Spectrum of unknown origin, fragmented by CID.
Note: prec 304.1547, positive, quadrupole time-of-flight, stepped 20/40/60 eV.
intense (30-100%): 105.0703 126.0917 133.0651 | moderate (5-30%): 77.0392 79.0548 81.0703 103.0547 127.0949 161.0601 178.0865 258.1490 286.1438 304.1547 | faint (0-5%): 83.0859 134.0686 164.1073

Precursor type [M+H]+; M(neutral) = 304.1547 - 1.0073 = 303.1474 Da.
Exam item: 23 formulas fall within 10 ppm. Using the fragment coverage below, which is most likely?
C10H21N7O2S -1.1 ppm, 93%
C17H21NO4 +1.2 ppm, 97%
C11H22N5O3P +4.6 ppm, 95%
C10H18FN7O3 +6.3 ppm, 95%
C15H20F3NO2 +9.3 ppm, 91%
Record: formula C17H21NO4; mass accuracy +1.2 ppm; RDBE 8; chosen by fragment support.
Assigned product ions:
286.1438 C17H20NO3+, loss of water (H2O)
133.0651 C9H9O+, loss of C8H13NO3
126.0917 C7H12NO+, loss of C10H10O3
105.0703 C8H9+, loss of C9H13NO4
81.0703 C6H9+, loss of C11H13NO4
79.0548 C6H7+, loss of C11H15NO4
77.0392 C6H5+, loss of C11H17NO4; phenyl
Likely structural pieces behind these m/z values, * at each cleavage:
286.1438 *C(=O)C1CCC(NC(=O)C2(Oc3ccccc3)CC2)CC1
133.0651 *C1(Oc2ccccc2)CC1
81.0703 *C1CCC(*)CC1
79.0548 *c1ccccc1
The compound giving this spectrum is 4-(1-phenoxycyclopropaneamido)cyclohexane-1-carboxylic acid, C17H21NO4, SMILES C1CC(NC(=O)C2(Oc3ccccc3)CC2)CCC1C(=O)O.
FYI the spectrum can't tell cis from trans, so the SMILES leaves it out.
